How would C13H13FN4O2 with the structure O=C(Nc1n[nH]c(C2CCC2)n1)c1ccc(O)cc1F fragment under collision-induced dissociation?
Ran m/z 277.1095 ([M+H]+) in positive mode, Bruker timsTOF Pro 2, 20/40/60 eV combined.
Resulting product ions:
**over 30%** 139.0199 [C7H4FO2+] 231.0686 [C11H8FN4O+] 277.1108 [C13H14FN4O2+]
**5 to 30%** 83.0300 [C5H4F+] 111.0252 [C6H4FO+] 111.0673 137.0470 139.0987 249.0790 [C11H10FN4O2+] 259.0996 [C13H12FN4O+]
**up to 5%** 165.0780
